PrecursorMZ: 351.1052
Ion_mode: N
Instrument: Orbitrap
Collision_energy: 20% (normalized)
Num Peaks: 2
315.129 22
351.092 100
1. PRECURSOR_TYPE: [M+Cl]-
2. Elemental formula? C16H20N4OS
3. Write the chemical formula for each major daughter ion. 315.129 C16H19N4OS-
4. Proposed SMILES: c1ccc(N2CCC(CNC(=O)Nc3cccs3)CC2)nc1
